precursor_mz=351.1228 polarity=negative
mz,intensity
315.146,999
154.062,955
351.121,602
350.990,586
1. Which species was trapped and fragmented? [M+Cl]-
2. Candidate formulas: C14H22F2N4S (+0.2 ppm), C16H20N4O3 (-0.4 ppm), C15H28Cl2F2 (-0.7 ppm), C11H20F4N4O2 (+3.7 ppm), C13H21FN4O4 (-4.1 ppm); 19 CHNOPSFCl formulas within 5 ppm
3. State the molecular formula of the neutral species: C16H20N4O3
4. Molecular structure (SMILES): CCc1ccc(NC(=O)NCc2cn(C)c(=O)[nH]c2=O)cc1C
5. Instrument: Orbitrap ID-X
6. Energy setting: NCE 15
